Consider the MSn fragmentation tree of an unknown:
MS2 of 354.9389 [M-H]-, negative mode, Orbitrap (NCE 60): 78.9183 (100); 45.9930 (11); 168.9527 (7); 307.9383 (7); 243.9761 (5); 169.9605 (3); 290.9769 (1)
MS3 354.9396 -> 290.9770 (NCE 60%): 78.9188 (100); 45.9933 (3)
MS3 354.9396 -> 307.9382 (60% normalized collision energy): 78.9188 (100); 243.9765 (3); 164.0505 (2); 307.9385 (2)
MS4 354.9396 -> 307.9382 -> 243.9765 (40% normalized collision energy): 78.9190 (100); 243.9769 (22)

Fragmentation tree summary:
C12H8BrN2O4S- -(HNO2)-> C12H7BrNO2S-
FORMULA: C12H9BrN2O4S
SMILES: O=[N+]([O-])c1ccccc1S(=O)(=O)Nc1ccc(Br)cc1
NAME: N-(4-bromophenyl)-2-nitrobenzenesulfonamide
